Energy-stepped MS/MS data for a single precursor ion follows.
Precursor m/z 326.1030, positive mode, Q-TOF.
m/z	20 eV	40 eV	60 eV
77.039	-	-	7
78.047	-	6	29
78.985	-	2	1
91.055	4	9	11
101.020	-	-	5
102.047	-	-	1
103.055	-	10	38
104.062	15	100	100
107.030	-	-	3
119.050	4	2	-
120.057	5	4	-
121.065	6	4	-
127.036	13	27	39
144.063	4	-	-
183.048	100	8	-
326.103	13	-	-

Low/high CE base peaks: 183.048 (C9H11O2S+) / 104.062 (C8H8+).
- Which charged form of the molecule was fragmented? [M+H]+
- Determine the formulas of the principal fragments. 183.048 C9H11O2S+, 127.036 C7H5F2+, 104.062 C8H8+, 103.055 C8H7+, 78.047 C6H6+
- Chemical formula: C16H17F2NO2S
- So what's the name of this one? [(3,4-difluorophenyl)methyl](2-methanesulfonyl-1-phenylethyl)amine
- Elucidated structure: CS(=O)(=O)CC(NCc1ccc(F)c(F)c1)c1ccccc1
